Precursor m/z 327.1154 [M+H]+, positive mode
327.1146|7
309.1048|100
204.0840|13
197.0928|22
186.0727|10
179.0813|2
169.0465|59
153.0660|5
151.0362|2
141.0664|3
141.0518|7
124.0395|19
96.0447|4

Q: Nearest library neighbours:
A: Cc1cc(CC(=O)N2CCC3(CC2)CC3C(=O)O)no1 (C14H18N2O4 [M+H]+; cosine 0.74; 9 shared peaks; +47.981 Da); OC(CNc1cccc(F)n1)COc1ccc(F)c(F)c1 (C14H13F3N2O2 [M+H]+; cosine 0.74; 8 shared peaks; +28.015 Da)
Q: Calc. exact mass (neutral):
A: 326.1078
Q: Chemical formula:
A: C15H16F2N2O4
Q: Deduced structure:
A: Cc1cc(CC(=O)NCC(O)COc2ccc(F)c(F)c2)no1
Q: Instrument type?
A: Bruker timsTOF Pro 2
Q: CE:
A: 20 eV
Q: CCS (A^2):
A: 174.6
